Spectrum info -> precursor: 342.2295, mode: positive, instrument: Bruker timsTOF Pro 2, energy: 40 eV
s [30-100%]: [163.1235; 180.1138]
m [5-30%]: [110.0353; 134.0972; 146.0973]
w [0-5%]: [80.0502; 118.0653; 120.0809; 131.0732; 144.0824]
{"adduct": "[M+H]+", "formula": "C19H27N5O", "fragments": "180.1138 C9H14N3O+, 163.1235 C10H15N2+, 146.0973 C10H12N+, 144.0824 C10H10N+, 134.0972 C9H12N+, 120.0809 C8H10N+, 110.0353 C4H4N3O+, 80.0502 C5H6N+", "smiles": "CC(C)CCn1ccc(NC(=O)N2CCC(c3ccncc3)CC2)n1"}
